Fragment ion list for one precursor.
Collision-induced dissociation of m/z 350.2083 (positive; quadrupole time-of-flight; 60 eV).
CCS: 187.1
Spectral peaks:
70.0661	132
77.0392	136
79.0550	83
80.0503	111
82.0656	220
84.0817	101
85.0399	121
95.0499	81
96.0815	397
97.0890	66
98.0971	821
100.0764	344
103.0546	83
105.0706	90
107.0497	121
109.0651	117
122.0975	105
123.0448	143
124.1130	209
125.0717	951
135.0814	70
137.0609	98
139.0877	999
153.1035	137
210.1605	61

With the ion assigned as [M+H]+, the free molecule has mass 350.2083 - 1.0073 = 349.2010.
At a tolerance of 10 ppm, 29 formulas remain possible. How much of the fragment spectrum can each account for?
C11H27N9O2S +0.5 ppm, 99%
C18H27N3O4 +2.5 ppm, 99%
C12H28N7O3P +5.4 ppm, 99%
C11H24FN9O3 +6.9 ppm, 99%
Candidate C18H27N3O4 preferred (+2.5 ppm, RDBE 7); candidates such as C11H27N9O2S achieve the same coverage only with more heteroatom kinds.
Peak-by-peak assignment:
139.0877 C7H11N2O+, loss of C11H17NO3
125.0717 C6H9N2O+, loss of C12H19NO3
124.1130 C8H14N+, loss of C10H14N2O4
100.0764 C5H10NO+, loss of C13H18N2O3
98.0971 C6H12N+, loss of C12H16N2O4
96.0815 C6H10N+, loss of C12H18N2O4
82.0656 C5H8N+, loss of C13H20N2O4
Explained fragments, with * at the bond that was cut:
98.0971 *CN1CCC(*)CC1
96.0815 *CN1CCC(*)CC1
82.0656 *C1CCN(*)CC1
Compound: COc1ccc(OCC(O)CN2CCC(N3CCNC3=O)CC2)cc1; Formula: C18H27N3O4
